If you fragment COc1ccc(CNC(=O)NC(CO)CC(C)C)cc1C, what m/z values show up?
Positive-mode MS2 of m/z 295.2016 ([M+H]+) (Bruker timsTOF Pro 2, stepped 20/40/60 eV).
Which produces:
135.0813 (999) <C9H11O+> | 120.0575 (73) <C8H8O+> | 119.0501 (41) <C8H7O+> | 118.1235 (596) <C6H16NO+> | 105.0710 (24) <C8H9+> | 91.0549 (224) <C7H7+> | 83.0855 (64) <C6H11+> | 79.0547 (30) <C6H7+>
